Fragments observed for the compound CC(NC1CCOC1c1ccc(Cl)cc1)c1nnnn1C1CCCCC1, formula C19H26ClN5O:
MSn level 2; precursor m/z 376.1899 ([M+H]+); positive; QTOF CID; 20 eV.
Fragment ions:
m/z 224.0832: 100 C12H15ClNO+
m/z 219.1758: 93
m/z 188.1199: 7
